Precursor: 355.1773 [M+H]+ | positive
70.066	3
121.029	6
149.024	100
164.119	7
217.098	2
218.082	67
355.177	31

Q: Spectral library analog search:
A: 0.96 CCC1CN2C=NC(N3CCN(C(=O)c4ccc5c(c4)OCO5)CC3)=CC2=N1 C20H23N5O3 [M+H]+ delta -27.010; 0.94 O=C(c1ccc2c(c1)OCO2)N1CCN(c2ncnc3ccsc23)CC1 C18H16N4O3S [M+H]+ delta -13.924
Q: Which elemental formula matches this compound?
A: C19H22N4O3
Q: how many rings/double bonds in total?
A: 11
Q: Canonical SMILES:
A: c1cc2c(cc1C(=O)N1CCN(c3cc(C(C)C)ncn3)CC1)OCO2
Q: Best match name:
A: 4-[4-(1,3-dioxaindane-5-carbonyl)piperazin-1-yl]-6-(propan-2-yl)pyrimidine
Q: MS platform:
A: Bruker timsTOF Pro 2
Q: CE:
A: 40 eV
Q: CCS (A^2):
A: 191.2
